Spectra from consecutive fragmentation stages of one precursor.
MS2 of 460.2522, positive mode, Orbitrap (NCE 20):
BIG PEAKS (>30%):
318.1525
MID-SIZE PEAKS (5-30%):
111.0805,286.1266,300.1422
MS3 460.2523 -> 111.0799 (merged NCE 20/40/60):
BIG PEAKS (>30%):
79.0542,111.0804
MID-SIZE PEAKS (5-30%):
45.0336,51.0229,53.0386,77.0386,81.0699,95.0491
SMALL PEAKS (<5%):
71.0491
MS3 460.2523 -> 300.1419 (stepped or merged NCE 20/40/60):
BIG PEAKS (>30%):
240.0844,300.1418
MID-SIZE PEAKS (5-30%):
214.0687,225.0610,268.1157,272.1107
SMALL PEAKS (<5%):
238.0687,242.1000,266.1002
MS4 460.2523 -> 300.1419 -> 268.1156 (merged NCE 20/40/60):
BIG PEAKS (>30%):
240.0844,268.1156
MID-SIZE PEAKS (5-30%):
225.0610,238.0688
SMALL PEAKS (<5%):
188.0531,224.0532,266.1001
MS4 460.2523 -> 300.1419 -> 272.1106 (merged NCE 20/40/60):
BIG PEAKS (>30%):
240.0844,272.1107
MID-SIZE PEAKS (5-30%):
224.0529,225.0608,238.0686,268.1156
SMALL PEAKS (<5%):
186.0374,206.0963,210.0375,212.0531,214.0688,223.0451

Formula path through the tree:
C26H38NO4S+ -(C19H27NO3S)-> C7H11O+
C26H38NO4S+ -(C8H16O3)-> C18H22NOS+ -(CH4O)-> C17H18NS+
C26H38NO4S+ -(C8H16O3)-> C18H22NOS+ -(C2H4)-> C16H18NOS+
ADDUCT	[M+H]+
FORMULA	C26H37NO4S
SMILES	COC1CCC(N(C(=O)C2CCC(C)CC2)c2cc(C3=CCCCC3)sc2C(=O)O)CC1
